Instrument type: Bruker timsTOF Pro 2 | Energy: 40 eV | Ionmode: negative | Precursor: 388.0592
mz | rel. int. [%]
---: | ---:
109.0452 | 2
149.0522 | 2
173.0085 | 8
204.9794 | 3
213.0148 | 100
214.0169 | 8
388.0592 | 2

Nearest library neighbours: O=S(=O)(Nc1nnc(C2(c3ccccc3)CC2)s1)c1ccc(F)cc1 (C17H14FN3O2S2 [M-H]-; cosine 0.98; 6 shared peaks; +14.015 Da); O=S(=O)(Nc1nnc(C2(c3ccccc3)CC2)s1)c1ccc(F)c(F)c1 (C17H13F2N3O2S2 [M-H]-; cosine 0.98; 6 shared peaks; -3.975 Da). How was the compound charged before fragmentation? [M-H]-. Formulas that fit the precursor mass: C18H16FN3O2S2 (-0.8 ppm), C14H17Cl2F4N3O (-5.2 ppm), C13H21Cl2NO8 (+5.3 ppm); 178 CHNOPSFCl formulas within 10 ppm. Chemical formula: C18H16FN3O2S2. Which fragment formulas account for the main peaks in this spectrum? 173.0085 C7H6FO2S-. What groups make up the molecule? sulfonamide, benzene ring, aryl fluoride. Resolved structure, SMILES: c1(C)cc(S(=O)(=O)Nc2nnc(C3(c4ccccc4)CC3)s2)ccc1F.
